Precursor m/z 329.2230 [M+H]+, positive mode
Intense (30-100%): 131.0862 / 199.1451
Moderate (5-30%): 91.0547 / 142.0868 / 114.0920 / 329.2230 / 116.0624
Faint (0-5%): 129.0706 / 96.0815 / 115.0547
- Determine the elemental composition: C20H28N2O2
- Hallmark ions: 91.0547 = benzyl/tropylium
- Predicted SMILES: O=C(NC1CC1)C(O)C1CCN(C2CCCc3ccccc32)CC1
- Library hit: N-cyclopropyl-2-hydroxy-2-[1-(1,2,3,4-tetrahydronaphthalen-1-yl)piperidin-4-yl]acetamide
- Which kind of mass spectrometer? Bruker timsTOF Pro 2
- Which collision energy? stepped 20/40/60 eV
- Collision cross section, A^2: 177.4
